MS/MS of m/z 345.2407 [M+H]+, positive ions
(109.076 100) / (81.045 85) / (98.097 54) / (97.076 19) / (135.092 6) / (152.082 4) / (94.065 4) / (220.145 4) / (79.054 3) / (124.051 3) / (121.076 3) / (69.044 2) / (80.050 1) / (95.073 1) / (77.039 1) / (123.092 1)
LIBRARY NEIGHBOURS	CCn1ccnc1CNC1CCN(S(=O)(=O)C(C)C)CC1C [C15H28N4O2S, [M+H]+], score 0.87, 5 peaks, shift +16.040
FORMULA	C18H28N6O
SMILES	CCn1cc(CNC(=O)N2CCCCCC2c2c(C)n[nH]c2C)cn1
INSTRUMENT	Bruker timsTOF Pro 2
COLLISION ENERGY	60 eV
CCS	181.7
